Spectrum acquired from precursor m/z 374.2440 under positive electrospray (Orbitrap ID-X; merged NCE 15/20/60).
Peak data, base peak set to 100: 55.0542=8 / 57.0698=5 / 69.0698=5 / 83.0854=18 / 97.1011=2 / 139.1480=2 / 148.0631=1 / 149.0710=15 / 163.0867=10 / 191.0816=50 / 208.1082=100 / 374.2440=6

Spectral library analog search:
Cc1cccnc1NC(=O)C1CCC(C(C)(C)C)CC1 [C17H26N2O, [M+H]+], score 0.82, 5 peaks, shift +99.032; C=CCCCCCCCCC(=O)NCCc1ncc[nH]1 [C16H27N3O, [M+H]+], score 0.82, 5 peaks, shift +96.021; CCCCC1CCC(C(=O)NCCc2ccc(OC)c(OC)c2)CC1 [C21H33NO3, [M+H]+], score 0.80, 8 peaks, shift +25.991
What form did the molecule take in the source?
[M+H]+
Formula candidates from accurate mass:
C12H33FN7O3P (+0.2 ppm), C21H31N3O3 (+0.5 ppm), C18H32FN3O4 (-2.6 ppm), C11H32FN9O2S (-4.4 ppm); 17 CHNOPSFCl formulas within 5 ppm
Identify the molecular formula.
C21H31N3O3
What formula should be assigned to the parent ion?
C21H32N3O3+
Structure, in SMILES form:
c1(=O)n(CCN)c2cc(OC)ccc2n1C(=O)C1CC(C)CCC1C(C)C
